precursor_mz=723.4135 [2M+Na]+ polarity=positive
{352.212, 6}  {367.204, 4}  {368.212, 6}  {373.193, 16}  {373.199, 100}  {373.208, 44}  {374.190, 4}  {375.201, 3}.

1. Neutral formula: C21H26N4O
2. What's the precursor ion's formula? C42H52N8NaO2+
3. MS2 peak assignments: 373.199 C21H26N4NaO+
4. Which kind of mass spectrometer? Bruker timsTOF Pro 2
5. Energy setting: 20 eV
6. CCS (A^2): 260.9
